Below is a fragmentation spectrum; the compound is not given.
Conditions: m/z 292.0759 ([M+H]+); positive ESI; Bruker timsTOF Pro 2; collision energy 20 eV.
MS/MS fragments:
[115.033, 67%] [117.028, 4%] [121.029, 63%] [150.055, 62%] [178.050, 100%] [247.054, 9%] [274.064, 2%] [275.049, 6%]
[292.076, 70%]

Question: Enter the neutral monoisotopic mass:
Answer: 291.0678
Question: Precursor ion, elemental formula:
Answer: C13H14N3O3S+
Question: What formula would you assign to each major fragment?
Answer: 247.054 C12H11N2O2S+, 178.050 C9H8NO3+, 150.055 C8H8NO2+, 121.029 C7H5O2+, 115.033 C4H7N2S+
Question: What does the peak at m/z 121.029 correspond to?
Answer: C7H5O2+
Question: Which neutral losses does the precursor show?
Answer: CH3NO (formamide (or NH3 + CO)) to 247.054
Question: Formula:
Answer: C13H13N3O3S
Question: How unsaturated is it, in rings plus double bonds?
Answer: 9
Question: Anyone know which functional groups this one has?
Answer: amide, benzene ring, thiazole
Question: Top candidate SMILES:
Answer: Cc1csc(NC(=O)c2ccccc2OCC(N)=O)n1
